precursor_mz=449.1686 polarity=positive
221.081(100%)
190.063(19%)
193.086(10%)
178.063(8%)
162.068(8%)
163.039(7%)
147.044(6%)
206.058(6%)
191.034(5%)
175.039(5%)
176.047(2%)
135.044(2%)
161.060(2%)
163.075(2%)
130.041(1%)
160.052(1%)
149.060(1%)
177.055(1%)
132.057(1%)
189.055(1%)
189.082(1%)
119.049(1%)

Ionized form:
[M+H]+
Molecular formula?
C23H23F3N2O4
Assign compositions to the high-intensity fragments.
221.081 C12H13O4+; 193.086 C11H13O3+; 190.063 C11H10O3+; 178.063 C10H10O3+; 162.068 C10H10O2+
Which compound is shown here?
TG6-10-1
SMILES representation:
FC(F)(F)c1cc2ccccc2n1CCNC(=O)C=Cc1cc(OC)c(OC)c(OC)c1
Instrument:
Orbitrap ID-X
Which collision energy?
NCE 15/20/60 merged
